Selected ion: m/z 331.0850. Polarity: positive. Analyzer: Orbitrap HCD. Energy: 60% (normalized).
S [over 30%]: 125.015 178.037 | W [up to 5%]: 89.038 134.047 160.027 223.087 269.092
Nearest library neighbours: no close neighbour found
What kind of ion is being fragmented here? [M+H]+
Molecular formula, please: C17H15ClN2O3
Propose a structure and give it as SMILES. CCOC(=O)c1cn2cccc(OCc3ccc(Cl)cc3)c2n1
